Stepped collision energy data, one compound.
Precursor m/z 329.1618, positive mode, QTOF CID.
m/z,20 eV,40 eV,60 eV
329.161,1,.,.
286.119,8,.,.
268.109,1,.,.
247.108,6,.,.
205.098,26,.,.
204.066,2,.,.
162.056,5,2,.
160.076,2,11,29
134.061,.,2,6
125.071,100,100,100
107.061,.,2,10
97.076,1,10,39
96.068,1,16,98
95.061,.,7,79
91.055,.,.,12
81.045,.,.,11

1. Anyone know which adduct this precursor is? [M+H]+
2. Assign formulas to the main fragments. 205.098 C11H13N2O2+, 160.076 C10H10NO+, 125.071 C6H9N2O+, 107.061 C6H7N2+, 97.076 C5H9N2+, 96.068 C5H8N2+, 95.061 C5H7N2+, 91.055 C7H7+
3. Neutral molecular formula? C17H20N4O3
4. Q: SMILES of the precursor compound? C1C(C(=O)NC(CO)c2cnn(C)c2)c2ccccc2C(=O)N1C
5. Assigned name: N-[2-hydroxy-1-(1-methyl-1H-pyrazol-4-yl)ethyl]-2-methyl-1-oxo-1,2,3,4-tetrahydroisoquinoline-4-carboxamide
